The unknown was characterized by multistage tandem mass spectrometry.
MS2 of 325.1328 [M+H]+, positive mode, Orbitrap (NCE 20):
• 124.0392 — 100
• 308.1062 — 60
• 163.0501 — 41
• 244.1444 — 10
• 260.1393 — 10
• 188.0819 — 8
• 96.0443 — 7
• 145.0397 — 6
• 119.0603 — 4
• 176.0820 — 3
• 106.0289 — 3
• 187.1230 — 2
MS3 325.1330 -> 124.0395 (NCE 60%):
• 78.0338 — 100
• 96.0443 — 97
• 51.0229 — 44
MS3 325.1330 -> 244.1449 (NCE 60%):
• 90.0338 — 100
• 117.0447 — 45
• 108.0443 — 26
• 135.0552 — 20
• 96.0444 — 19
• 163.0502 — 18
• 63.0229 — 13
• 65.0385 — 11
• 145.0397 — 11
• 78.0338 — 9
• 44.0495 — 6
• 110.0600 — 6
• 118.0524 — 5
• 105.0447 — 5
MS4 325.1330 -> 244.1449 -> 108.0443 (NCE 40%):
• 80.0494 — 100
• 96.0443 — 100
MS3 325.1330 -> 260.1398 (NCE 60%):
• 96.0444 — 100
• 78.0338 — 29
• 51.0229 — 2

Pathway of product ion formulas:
C14H21N4O3S+ -(H3NO2S)-> C14H18N3O+
1. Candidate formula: C14H20N4O3S
2. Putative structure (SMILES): CC(C)CCN(C)C(=O)c1nc(S(N)(=O)=O)c2ccccn12
